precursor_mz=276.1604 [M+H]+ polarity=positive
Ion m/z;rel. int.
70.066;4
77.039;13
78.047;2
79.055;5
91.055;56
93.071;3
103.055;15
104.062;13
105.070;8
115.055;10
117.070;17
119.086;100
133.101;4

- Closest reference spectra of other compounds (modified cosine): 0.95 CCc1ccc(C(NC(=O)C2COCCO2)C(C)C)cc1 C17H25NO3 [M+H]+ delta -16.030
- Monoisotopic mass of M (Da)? 275.1521
- Chemical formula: C16H21NO3
- Can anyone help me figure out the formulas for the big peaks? 119.086 C9H11+; 117.070 C9H9+; 104.062 C8H8+; 103.055 C8H7+; 91.055 C7H7+
- Indicative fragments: 91.055 = benzyl/tropylium, 77.039 = phenyl
- SMILES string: Cc1ccc(CCC(=O)NC2(C(=O)O)CCC2)c(C)c1
- MS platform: Bruker timsTOF Pro 2
- CE: 60 eV
